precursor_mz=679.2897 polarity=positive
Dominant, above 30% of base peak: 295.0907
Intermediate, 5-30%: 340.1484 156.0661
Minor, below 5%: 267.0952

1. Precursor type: [2M+H]+
2. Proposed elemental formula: C13H20F3N3O4
3. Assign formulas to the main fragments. 340.1484 C13H21F3N3O4+
4. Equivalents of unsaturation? 4
5. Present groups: carboxylic acid; amide; lactam; tertiary amine; trifluoromethyl
6. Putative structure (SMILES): CN(C)CCN(CC(=O)O)C(=O)C1CC(=O)N(CC(F)(F)F)C1
7. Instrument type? Bruker timsTOF Pro 2
8. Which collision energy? 60 eV
9. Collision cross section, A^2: 234.6
